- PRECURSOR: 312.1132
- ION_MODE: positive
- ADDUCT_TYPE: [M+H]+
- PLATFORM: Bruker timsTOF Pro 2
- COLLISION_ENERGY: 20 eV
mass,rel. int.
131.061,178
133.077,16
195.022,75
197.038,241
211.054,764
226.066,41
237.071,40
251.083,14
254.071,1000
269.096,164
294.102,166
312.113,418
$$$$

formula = C12H17N5O3S
smiles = CC(CO)N(C)S(=O)(=O)c1cccc(-c2nnnn2C)c1
